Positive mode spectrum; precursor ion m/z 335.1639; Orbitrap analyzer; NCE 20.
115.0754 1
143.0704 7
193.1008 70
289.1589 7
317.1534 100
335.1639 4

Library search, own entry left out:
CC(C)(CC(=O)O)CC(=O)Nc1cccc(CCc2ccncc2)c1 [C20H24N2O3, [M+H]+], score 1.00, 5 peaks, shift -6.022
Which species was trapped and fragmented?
[M+H]+
Which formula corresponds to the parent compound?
C14H26N2O5S
Characteristic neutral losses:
H2O (water) to 317.1534, CH2O2 (formic acid (or H2O + CO)) to 289.1589
Degrees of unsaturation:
3
Putative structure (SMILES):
CCCS(=O)(=O)N1CCN(C(=O)CC(C)(C)CC(=O)O)CC1
